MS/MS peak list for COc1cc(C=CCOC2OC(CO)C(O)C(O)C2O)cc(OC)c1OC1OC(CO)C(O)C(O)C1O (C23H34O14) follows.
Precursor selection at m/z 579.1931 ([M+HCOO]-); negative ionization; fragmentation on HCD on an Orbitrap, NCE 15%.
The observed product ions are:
341.1066 (4), 179.0556 (100, C6H11O6-), 161.0452 (11, C6H9O5-), 143.0347 (5, C6H7O4-), 119.0347 (9, C4H7O4-), 113.0242 (4, C5H5O3-), 101.0241 (2, C4H5O3-), 89.0241 (14, C3H5O3-), 71.0136 (2, C3H3O2-)
